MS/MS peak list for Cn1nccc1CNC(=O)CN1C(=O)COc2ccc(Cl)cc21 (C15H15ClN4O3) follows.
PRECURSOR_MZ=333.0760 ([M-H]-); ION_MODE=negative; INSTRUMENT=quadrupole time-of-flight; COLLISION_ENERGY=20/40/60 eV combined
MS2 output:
81.0456; 8 = C4H5N2-
116.0137; 4 = C7H2NO-
126.0120; 3 = C6H5ClN-
140.0274; 4 = C7H7ClN-
150.0119; 30 = C8H5ClN-
151.9908; 41 = C7H3ClNO-
154.0064; 45 = C7H5ClNO-
166.0060; 4 = C8H5ClNO-
168.0227; 40 = C8H7ClNO-
178.0052; 2 = C9H5ClNO-
179.9855; 4 = C8H3ClNO2-
180.0097; 7
182.0015; 67 = C8H5ClNO2-
194.0020; 4 = C9H5ClNO2-
196.0171; 38 = C9H7ClNO2-
238.0148; 9
275.0702; 18 = C13H12ClN4O-
277.0870; 37 = C13H14ClN4O-
305.0816; 100 = C14H14ClN4O2-
333.0768; 99 = C15H14ClN4O3-
Collision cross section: 172.7
